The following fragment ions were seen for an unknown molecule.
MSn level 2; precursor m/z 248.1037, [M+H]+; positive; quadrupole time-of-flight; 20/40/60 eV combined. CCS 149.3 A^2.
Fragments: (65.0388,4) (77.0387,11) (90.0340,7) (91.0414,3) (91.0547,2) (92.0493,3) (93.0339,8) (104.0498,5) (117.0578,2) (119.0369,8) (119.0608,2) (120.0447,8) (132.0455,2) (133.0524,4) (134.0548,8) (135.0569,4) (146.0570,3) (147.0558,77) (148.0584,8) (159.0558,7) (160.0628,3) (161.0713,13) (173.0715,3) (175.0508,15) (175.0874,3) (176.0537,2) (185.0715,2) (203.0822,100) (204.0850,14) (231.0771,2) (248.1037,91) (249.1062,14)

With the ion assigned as [M+H]+, the free molecule has mass 248.1037 - 1.0073 = 247.0964.
Note: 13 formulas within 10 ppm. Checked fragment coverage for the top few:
C12H13N3O3 +3.0 ppm, 82%
C10H15F2N3S +3.8 ppm, 10%
C7H14ClN7O +6.4 ppm, 13%
C10H10FN7 -7.1 ppm, 11%
C12H13F4N -8.0 ppm, 9%
C7H14ClN7O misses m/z 185.0715; C12H13N3O3 gets it as C11H9N2O+.
Top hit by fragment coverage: C12H13N3O3 [+3.0 ppm, RDBE 8]
With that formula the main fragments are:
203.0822 C11H11N2O2+, loss of formamide (or NH3 + CO) (CH3NO)
175.0508 C9H7N2O2+, loss of C3H7NO
161.0713 C9H9N2O+, loss of C3H5NO2
147.0558 C8H7N2O+, loss of C4H7NO2
77.0387 C6H5+, loss of C6H9N3O3; phenyl
Explained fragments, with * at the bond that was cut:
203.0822 *C1CN(c2nc3ccccc3o2)CCO1
175.0508 *OCCN(*)c1nc2ccccc2o1
Compound: NC(=O)C1CN(c2nc3ccccc3o2)CCO1; Formula: C12H13N3O3
